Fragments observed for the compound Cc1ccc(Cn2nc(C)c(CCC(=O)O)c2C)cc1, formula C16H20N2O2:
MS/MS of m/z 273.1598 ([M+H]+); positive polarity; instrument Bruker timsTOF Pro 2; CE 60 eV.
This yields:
77.0392 <53> | 79.0548 <41> | 103.0548 <36> | 105.0704 <100>
